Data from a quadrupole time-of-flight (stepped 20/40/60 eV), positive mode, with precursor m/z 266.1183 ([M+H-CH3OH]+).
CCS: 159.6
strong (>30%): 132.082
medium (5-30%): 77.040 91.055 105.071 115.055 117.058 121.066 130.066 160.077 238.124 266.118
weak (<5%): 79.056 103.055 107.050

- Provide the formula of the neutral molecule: C18H19NO3
- Predicted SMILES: COCc1ccccc1OCC(=O)N1CCc2ccccc21
- Identify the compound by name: 1-(2,3-dihydro-1H-indol-1-yl)-2-[2-(methoxymethyl)phenoxy]ethan-1-one
